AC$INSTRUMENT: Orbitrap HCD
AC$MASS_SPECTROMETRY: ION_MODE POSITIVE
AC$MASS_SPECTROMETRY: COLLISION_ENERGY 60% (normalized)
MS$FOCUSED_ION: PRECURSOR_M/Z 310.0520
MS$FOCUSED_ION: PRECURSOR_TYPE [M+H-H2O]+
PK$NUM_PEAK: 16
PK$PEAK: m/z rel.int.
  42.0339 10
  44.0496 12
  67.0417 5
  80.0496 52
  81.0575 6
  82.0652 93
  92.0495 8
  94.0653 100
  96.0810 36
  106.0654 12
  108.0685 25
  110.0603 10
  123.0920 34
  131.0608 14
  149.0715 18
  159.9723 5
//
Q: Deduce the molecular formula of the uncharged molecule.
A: C14H15Cl2N3O2
Q: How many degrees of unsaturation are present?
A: 8
Q: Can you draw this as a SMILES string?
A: n1(C)cccc1C(O)CNC(=O)Nc1ccc(Cl)c(Cl)c1
